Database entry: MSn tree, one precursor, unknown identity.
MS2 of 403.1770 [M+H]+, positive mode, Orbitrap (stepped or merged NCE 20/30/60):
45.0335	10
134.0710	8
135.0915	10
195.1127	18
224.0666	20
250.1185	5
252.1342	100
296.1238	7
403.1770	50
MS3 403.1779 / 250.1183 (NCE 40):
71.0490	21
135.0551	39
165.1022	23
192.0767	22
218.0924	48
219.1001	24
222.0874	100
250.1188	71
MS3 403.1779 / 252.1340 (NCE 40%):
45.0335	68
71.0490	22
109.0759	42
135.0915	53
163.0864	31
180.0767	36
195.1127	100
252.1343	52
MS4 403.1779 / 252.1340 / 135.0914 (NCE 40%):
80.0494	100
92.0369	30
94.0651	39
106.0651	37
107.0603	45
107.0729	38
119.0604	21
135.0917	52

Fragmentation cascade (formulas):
C20H24FN4O4+, minus C8H8FNO gives C12H16N3O3+
C20H24FN4O4+, minus C8H6FNO gives C12H18N3O3+
Anyone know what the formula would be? C20H23FN4O4
Can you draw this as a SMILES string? c1c(C(=O)Nc2ccc(C)c(F)c2)n(CCCOC)c2c1c(=O)n(C)c(=O)n2C
